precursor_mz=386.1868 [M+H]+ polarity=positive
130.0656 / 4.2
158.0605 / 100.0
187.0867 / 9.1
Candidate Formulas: C9H24F5N9S (-0.1 ppm), C24H23N3O2 (+1.3 ppm), C12H29FN7O2PS (-7.8 ppm), C15H33Cl2N5S (-10.0 ppm); 77 CHNOPSFCl formulas within 10 ppm
Formula: C24H23N3O2
Precursor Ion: C24H24N3O2+
Rdbe: 15
Smiles: c1(=O)[nH]c2ccccc2cc1CN1CC=C(c2c[nH]c3ccc(OC)cc23)CC1
Instrument: Bruker timsTOF Pro 2
Collision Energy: 40 eV
Ccs: 201.9
